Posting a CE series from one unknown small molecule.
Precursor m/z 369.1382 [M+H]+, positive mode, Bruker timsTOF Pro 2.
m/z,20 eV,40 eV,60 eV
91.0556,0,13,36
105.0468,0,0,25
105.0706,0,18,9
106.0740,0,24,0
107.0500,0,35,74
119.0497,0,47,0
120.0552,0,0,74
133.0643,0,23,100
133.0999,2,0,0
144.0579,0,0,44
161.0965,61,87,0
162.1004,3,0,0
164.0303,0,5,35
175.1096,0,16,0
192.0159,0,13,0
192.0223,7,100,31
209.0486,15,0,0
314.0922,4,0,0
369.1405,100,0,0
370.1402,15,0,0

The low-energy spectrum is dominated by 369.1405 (C19H21N4O2S+), the high-energy spectrum by 133.0643 (C9H9O+).
Question: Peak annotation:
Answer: 209.0486 C8H9N4OS+, 192.0223 C8H6N3OS+, 161.0965 C11H13O+, 133.0643 C9H9O+, 119.0497 C8H7O+, 107.0500 C7H7O+, 105.0706 C8H9+, 91.0556 C7H7+
Question: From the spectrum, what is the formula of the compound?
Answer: C19H20N4O2S
Question: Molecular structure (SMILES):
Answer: Cn1cc(-c2nc(C(=O)NC3CC(C)(C)Oc4ccccc43)cs2)cn1
